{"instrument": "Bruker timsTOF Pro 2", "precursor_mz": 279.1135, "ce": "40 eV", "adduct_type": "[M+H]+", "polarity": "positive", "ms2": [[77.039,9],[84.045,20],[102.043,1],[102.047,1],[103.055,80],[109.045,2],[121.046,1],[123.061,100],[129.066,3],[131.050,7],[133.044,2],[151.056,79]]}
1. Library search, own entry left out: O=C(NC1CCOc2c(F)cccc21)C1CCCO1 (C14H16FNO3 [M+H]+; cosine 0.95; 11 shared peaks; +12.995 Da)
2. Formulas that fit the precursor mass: C9H16ClFN6O (+1.5 ppm), C14H15FN2O3 (-1.6 ppm), C14H18ClF3 (+4.7 ppm), C11H16F2N2O4 (-5.7 ppm), C9H19ClN6S (-6.5 ppm); 28 CHNOPSFCl formulas within 10 ppm
3. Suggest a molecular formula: C14H15FN2O3
4. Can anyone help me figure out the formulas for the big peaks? 151.056 C9H8FO+; 123.061 C8H8F+; 84.045 C4H6NO+; 77.039 C6H5+
5. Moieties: amide, lactam, benzene ring, aryl fluoride
6. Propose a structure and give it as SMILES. O=C1CCC(C(=O)NC2CCOc3c(F)cccc32)N1
7. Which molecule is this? (2R)-N-(8-fluoro-3,4-dihydro-2H-1-benzopyran-4-yl)-5-oxopyrrolidine-2-carboxamide
